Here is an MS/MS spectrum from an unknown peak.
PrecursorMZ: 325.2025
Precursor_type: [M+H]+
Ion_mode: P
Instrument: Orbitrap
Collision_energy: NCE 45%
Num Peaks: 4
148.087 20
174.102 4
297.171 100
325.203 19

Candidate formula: C19H24N4O
Functional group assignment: methoxy, aniline nitrogen, benzene ring, piperazine, pyrimidine
Structure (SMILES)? COc1cccc(N2CCN(c3cc(C4CCC4)ncn3)CC2)c1
